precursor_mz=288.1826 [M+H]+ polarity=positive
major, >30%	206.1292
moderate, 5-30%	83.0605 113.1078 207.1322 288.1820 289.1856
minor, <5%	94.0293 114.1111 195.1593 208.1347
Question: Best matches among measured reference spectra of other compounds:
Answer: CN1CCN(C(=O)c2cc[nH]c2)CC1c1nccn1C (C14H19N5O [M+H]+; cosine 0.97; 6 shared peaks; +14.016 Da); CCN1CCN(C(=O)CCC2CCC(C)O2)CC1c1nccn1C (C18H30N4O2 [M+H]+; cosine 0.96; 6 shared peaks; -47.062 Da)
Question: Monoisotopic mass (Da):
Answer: 287.1746
Question: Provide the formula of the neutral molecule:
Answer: C15H21N5O
Question: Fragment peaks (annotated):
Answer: 206.1292 C11H16N3O+; 113.1078 C6H13N2+; 94.0293 C5H4NO+; 83.0605 C4H7N2+
Question: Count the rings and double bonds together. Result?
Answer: 8
Question: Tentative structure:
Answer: CCN1CCN(C(=O)c2cc[nH]c2)CC1c1nccn1C
Question: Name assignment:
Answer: 1-ethyl-2-(1-methyl-1H-imidazol-2-yl)-4-(1H-pyrrole-3-carbonyl)piperazine
Question: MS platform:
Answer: Bruker timsTOF Pro 2
Question: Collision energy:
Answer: 20 eV
Question: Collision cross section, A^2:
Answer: 163.5
